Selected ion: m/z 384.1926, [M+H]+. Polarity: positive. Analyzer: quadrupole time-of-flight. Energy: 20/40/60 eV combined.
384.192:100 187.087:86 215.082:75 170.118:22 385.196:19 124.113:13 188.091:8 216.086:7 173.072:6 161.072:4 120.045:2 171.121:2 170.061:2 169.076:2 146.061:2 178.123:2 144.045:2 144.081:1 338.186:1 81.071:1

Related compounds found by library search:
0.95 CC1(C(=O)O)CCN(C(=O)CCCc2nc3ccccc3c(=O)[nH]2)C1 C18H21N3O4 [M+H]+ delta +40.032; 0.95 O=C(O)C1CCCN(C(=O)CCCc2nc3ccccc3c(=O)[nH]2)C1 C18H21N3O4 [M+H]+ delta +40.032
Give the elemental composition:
C21H25N3O4
Which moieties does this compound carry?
carboxylic acid, amide, benzene ring, pyrrolidine, pyrimidine
Please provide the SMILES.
C(CC(=O)N1C(C(=O)O)CC2CCCCC21)Cc1nc2ccccc2c(=O)[nH]1
